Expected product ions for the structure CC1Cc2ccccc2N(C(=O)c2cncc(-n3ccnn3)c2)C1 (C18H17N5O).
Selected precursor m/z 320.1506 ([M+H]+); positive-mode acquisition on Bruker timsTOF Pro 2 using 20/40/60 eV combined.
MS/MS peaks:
strong (>30%): 147.0558 292.1449
medium (5-30%): 78.0340 [C5H4N+] 79.0416 [C5H5N+] 117.0449 [C7H5N2+] 145.0421 146.0968 [C10H12N+] 181.0769 [C12H9N2+] 209.0715 [C13H9N2O+] 225.1023 [C14H13N2O+] 250.0986 251.1169 [C16H15N2O+] 276.1142 290.1291 320.1511 [C18H18N5O+]
CCS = 179.2
